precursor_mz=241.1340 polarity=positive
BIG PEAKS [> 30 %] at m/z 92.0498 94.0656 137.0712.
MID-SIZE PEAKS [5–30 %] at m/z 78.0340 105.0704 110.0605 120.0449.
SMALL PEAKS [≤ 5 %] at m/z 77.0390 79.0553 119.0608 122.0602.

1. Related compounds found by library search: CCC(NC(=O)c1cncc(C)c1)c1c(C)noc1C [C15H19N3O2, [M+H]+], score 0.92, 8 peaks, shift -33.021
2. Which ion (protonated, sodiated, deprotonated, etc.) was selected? [M+H]+
3. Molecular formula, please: C15H16N2O
4. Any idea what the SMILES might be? Cc1ccc(C(=O)NC(C)c2ccccc2)cn1
5. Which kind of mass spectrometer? Bruker timsTOF Pro 2
6. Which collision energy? 40 eV
7. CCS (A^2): 164.1
